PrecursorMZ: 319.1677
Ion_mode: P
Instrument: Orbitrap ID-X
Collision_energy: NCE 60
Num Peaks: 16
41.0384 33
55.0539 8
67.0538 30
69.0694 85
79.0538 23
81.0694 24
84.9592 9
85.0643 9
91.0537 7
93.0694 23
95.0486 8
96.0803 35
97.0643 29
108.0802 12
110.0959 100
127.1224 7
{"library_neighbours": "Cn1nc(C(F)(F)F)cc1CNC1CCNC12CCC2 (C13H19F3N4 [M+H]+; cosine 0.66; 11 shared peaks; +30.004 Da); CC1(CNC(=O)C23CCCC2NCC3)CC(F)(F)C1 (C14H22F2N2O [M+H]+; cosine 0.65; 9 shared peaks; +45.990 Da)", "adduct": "[M+H]+", "formula": "C14H26N2O4S", "smiles": "COC1(CS(=O)(=O)N2CC3CCCC3(N)C2)CCOCC1"}
